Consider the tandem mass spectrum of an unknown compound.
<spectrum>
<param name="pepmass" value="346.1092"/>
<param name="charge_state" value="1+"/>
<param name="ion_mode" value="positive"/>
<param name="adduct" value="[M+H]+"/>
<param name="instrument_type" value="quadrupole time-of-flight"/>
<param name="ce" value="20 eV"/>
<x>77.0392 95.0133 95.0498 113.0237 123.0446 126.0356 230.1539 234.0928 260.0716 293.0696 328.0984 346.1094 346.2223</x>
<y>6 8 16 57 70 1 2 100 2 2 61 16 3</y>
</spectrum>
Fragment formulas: 328.0984 C18H15FNO4+; 234.0928 C13H13FNO2+; 123.0446 C7H7O2+; 113.0237 C5H5O3+; 95.0133 C5H3O2+. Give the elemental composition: C18H16FNO5. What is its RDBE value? 11. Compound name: 1-{[3-fluoro-4-(2-methoxyphenoxy)phenyl]carbamoyl}cyclopropane-1-carboxylic acid. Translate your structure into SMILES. COc1ccccc1Oc1ccc(NC(=O)C2(C(=O)O)CC2)cc1F.
